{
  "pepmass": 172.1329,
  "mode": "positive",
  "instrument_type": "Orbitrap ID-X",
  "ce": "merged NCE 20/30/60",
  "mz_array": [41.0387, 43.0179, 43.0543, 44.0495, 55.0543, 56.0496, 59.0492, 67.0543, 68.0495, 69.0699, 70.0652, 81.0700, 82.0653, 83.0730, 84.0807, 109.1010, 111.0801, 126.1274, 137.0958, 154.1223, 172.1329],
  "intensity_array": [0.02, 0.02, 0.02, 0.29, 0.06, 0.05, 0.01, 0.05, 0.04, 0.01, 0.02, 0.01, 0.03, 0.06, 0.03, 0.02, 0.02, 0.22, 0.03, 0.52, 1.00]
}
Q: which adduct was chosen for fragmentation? [M+H]+
Neutral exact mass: 171.1259
What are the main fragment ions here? 154.1223 C9H16NO+, 126.1274 C8H16N+, 83.0730 C5H9N+, 68.0495 C4H6N+, 67.0543 C5H7+, 56.0496 C3H6N+, 55.0543 C4H7+, 44.0495 C2H6N+
NEUTRAL_LOSSES: H2O (water) to 154.1223, CH2O2 (formic acid (or H2O + CO)) to 126.1274
Any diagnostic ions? 84.0807 = tetrahydropyridinium (piperidine type)
MolecularFormula: C9H17NO2
Structural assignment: CC(C)(C(=O)O)C1CCCNC1
